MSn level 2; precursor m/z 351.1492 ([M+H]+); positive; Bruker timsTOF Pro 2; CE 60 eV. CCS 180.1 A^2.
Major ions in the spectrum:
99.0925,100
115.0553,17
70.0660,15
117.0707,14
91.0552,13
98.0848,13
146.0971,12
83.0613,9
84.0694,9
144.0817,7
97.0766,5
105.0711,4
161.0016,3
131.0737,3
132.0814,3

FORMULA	C16H22N4O3S
SMILES	Cc1onc(N)c1S(=O)(=O)N1CCN(C)C(Cc2ccccc2)C1
NAME	4-[(3-benzyl-4-methylpiperazin-1-yl)sulfonyl]-5-methyl-1,2-oxazol-3-amine
